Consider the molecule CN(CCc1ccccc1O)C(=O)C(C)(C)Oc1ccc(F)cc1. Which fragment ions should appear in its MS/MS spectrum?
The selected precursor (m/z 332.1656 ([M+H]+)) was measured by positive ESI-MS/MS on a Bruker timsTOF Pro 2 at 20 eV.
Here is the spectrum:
mz 100.0764 intens 3;
mz 102.0919 intens 6;
mz 121.0656 intens 26;
mz 150.0923 intens 25;
mz 152.1075 intens 4;
mz 153.0719 intens 3;
mz 192.1391 intens 84;
mz 220.1340 intens 100;
mz 332.1660 intens 4
CCS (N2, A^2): 174.2
